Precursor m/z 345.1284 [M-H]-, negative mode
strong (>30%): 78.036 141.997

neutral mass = 346.1351
formula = C18H22N2O3S
precursor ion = C18H21N2O3S-
smiles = COc1ccccc1C1(CNS(=O)(=O)c2cccnc2)CCCC1
instrument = Bruker timsTOF Pro 2
collision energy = 60 eV
ccs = 179.9
